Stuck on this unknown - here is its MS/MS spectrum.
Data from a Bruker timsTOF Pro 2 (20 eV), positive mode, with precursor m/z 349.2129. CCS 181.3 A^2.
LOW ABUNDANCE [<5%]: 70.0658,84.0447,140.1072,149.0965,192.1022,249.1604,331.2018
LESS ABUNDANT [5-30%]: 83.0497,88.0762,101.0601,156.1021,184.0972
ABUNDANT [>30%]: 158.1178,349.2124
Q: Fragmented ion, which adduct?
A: [M+H]+
Q: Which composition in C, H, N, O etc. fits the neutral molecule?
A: C19H28N2O4
Q: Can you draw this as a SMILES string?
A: CCOc1cccc(CCNC(=O)N2CC(C)OC3(CCOC3)C2)c1
Q: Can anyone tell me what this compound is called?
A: N-[2-(3-ethoxyphenyl)ethyl]-7-methyl-2,6-dioxa-9-azaspiro[4.5]decane-9-carboxamide
